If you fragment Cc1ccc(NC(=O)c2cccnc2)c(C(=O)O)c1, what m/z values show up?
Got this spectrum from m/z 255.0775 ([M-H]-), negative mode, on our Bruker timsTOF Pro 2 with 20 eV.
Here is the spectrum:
# abundant
211.0879 [C13H11N2O-], 255.0776 [C14H11N2O3-]
# less abundant
78.0356 [C5H4N-], 209.0724 [C13H9N2O-]
# low abundance
132.0449 [C8H6NO-], 193.0766 [C13H9N2-]
CCS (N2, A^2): 157.7
